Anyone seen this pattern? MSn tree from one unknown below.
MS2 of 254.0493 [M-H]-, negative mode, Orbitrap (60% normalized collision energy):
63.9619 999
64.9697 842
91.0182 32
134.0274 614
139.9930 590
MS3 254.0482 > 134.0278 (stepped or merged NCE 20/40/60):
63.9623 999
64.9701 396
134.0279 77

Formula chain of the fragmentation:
C11H12NO4S- -(C7H4O2)-> C4H8NO2S-
Question: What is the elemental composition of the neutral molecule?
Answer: C11H13NO4S
Question: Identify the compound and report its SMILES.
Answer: O=C(O)c1ccc(S(=O)(=O)N2CCCC2)cc1
